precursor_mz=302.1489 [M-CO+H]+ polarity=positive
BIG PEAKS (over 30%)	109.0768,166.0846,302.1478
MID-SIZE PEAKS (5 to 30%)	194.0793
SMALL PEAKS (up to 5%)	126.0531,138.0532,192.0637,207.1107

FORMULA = C17H19N3O4
SMILES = COC1CC(c2ncc[nH]2)N(C(=O)Cc2ccc3c(c2)OCO3)C1
INSTRUMENT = Bruker timsTOF Pro 2
COLLISION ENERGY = 20 eV
CCS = 163.6
